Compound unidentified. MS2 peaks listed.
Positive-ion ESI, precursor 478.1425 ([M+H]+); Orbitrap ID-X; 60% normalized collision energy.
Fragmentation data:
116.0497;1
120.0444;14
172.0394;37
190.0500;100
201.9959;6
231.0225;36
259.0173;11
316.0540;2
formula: C25H23N3O5S
smiles: COC(=O)c1ccccc1NC(=O)CSc1nc2c(oc3ccccc32)c(=O)n1C1CCCC1
